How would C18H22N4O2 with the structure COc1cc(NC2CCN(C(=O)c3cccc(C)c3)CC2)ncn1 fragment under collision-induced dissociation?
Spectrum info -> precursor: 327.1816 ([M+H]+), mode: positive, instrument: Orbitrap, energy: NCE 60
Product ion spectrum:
mz,intensity,formula
91.0538,12,C7H7+
109.0644,17,
119.0488,100,C8H7O+
126.0658,5,C5H8N3O+
